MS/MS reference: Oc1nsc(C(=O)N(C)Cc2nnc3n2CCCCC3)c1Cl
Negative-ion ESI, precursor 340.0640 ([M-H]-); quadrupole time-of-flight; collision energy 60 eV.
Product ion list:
pic 73.9694 / 100, pic 122.0608 / 3, pic 132.9396 / 26 (C3ClNOS-), pic 135.0692 / 6
